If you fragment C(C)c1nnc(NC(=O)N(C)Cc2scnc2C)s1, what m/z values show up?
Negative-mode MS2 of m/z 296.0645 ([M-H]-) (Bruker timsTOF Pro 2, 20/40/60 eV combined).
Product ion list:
70.9955 | 3; 81.0449 | 2; 88.0219 | 6; 114.0373 | 3 [C5H8NS-]; 128.0286 | 4 [C4H6N3S-]; 141.0490 | 85 [C6H9N2S-]; 208.0420 | 7; 209.0498 | 64; 296.0638 | 100 [C11H14N5OS2-].
